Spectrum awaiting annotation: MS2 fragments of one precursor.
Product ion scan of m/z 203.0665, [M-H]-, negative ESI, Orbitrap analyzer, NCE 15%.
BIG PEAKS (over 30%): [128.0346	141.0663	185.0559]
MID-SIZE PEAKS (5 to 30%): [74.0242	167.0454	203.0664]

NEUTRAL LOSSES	H2O (water) to 185.0559; C2H5NO2 (glycine) to 128.0346
FORMULA	C7H12N2O5
SMILES	OC(=O)CNC(=O)CCC(N)C(=O)O
NAME	gamma-Glu-Gly
REPORTED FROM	Dietes robinsoniana, Dietes iridioides, Dietes bicolor and 1 more
